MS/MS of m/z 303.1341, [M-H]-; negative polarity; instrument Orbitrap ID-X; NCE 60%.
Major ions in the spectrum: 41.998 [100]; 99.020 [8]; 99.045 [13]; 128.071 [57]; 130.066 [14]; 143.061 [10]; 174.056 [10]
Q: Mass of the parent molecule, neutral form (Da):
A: 304.1423
Q: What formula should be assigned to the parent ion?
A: C16H19N2O4-
Q: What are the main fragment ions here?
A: 130.066 C9H8N-; 128.071 C6H10NO2-; 41.998 CNO-
Q: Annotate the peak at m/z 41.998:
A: CNO-
Q: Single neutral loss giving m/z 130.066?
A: C7H11NO4
Q: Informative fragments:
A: 41.998 = cyanate
Q: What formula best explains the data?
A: C16H20N2O4
Q: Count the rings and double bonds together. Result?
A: 8
Q: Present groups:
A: carboxylic acid; amide; benzene ring
Q: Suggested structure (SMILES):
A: Cc1cccc(C(=O)NCC(=O)NCC2(C(=O)O)CCC2)c1
